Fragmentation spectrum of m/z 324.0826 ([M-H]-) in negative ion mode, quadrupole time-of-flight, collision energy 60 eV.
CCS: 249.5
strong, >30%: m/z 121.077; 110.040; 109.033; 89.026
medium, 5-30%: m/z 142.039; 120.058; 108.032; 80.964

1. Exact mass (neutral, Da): 325.0896
2. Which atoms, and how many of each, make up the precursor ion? C14H15FN3O3S-
3. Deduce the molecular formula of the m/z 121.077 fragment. C7H9N2-
4. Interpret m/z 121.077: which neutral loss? C7H6FNO3S
5. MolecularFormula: C14H16FN3O3S
6. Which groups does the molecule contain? alcohol, aniline nitrogen, sulfonamide, benzene ring, imidazole, aryl fluoride
7. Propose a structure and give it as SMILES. OCc1cccc(F)c1NS(=O)(=O)c1cn2c(n1)CCCC2
8. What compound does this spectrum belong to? N-[2-fluoro-6-(hydroxymethyl)phenyl]-5H,6H,7H,8H-imidazo[1,2-a]pyridine-2-sulfonamide
